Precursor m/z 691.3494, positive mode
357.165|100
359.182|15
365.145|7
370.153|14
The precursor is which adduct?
[2M+Na]+
What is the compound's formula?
C20H22N4O
Which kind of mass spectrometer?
Bruker timsTOF Pro 2
Which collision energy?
20 eV
CCS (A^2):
256.9
